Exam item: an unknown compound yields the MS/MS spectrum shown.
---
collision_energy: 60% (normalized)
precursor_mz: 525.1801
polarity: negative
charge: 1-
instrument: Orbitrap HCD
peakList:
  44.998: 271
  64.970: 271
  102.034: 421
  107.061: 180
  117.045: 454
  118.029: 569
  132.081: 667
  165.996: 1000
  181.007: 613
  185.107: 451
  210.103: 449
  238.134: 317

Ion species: [M+HCOO]-. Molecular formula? C25H28N4O4S. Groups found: amide, nitrile, sulfonamide, benzene ring, piperidine. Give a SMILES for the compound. CC(NC(=O)C1CCN(S(=O)(=O)c2ccc(C#N)cc2)CC1)C(=O)N1CCCc2ccccc21. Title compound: 1-(4-CYANOBENZENESULFONYL)-N-[1-OXO-1-(1,2,3,4-TETRAHYDROQUINOLIN-1-YL)PROPAN-2-YL]PIPERIDINE-4-CARBOXAMIDE.
